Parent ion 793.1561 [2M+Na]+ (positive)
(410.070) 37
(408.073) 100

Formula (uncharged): C19H16ClN3O4
Hydrogen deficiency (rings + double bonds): 13
Instrument: Bruker timsTOF Pro 2
Collision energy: 20 eV
Collision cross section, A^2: 274.2
